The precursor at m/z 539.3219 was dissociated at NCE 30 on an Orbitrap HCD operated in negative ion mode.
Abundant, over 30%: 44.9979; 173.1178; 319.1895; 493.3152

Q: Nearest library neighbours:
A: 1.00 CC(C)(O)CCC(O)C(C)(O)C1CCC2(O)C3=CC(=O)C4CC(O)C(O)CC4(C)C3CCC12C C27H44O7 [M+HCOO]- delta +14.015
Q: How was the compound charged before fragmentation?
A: [M+HCOO]-
Q: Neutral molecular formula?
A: C28H46O7
Q: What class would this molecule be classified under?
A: Steroids and steroid derivatives / Bile acids, alcohols and derivatives
Q: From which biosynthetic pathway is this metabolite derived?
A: Terpenoids > Steroids > Ecdysteroids
Q: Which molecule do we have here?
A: Makisteron-A
Q: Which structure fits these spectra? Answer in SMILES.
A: C1=C2C(CCC3(C)C(C(C)(O)C(O)CC(C)C(C)(C)O)CCC23O)C2(C)CC(O)C(O)CC2C1=O
Q: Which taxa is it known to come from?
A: Taxus cuspidata, Rhaponticum carthamoides and others
